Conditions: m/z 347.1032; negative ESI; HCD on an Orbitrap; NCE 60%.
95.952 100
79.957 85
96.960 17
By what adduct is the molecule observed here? [M-H]-
What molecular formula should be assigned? C12H20N4O6S
Can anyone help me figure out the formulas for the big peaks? 96.960 HO4S-; 95.952 O4S-; 79.957 O3S-
Key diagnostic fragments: 96.960 = hydrogen sulfate, 79.957 = SO3 radical anion
Calculate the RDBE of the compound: 5
Superclass/class: Organic acids and derivatives / Carboxylic acids and derivatives
Propose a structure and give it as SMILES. O=C(NC1CCNCC1)C1CCC2CN1C(=O)N2OS(=O)(=O)O
Compound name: Relebactam
